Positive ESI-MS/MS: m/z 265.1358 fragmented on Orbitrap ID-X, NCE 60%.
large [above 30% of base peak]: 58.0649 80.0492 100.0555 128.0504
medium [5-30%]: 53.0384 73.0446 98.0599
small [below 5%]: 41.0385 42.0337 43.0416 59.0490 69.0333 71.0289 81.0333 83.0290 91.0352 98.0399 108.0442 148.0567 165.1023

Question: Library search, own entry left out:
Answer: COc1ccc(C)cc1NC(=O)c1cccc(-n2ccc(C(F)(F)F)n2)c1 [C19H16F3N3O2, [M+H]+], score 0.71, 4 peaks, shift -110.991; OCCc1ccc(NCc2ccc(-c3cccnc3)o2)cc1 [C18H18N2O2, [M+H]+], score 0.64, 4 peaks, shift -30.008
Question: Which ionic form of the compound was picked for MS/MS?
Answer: [M+H]+
Question: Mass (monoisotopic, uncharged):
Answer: 264.1285
Question: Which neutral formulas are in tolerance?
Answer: C11H18F2N2O3 (-0.1 ppm), C16H21ClO (+1.6 ppm), C7H17FN8S (+1.6 ppm), C12H22FO3P (-2.0 ppm); 8 CHNOPSFCl formulas within 5 ppm
Question: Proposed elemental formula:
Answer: C11H18F2N2O3
Question: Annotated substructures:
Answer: ester; amide; methoxy; secondary amine; piperidine
Question: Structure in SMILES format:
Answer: CCC(NC(=O)C1CCNCC1(F)F)C(=O)OC
